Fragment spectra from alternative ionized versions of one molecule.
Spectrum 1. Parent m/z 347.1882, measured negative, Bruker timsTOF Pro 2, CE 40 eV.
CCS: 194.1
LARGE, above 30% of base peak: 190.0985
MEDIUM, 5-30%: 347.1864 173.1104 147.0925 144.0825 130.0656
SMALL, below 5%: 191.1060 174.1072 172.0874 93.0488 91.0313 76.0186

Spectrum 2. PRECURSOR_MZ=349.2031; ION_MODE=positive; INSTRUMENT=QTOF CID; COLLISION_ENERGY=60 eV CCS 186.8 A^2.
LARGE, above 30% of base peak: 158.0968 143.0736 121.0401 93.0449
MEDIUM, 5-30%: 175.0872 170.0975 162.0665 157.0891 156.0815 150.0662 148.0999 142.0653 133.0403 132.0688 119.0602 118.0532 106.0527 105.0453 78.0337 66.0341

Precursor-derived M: 348.1955 from 347.1882 as [M-H]-; 348.1958 from 349.2031 as [M+H]+.
Empirical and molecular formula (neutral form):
C21H24N4O
Fragmentation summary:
from the [M-H]- precursor, 190.0985 C10H12N3O-; 147.0925 C9H11N2-; 144.0825 C10H10N-; 130.0656 C9H8N-
Elucidated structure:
Cc1cccc2c(CCNC(=O)c3ccc(NCC4CC4)nc3)c[nH]c12
Compound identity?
6-[(cyclopropylmethyl)amino]-N-[2-(7-methyl-1H-indol-3-yl)ethyl]pyridine-3-carboxamide
